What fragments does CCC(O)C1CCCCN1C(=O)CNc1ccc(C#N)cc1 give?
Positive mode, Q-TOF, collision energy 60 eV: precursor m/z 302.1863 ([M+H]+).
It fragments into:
mass:75.023 | int:3
mass:77.039 | int:9
mass:82.066 | int:2
mass:84.081 | int:6
mass:96.082 | int:6
mass:97.089 | int:7
mass:98.097 | int:9
mass:102.035 | int:32
mass:104.050 | int:31
mass:126.128 | int:24
mass:130.040 | int:4
mass:131.061 | int:100
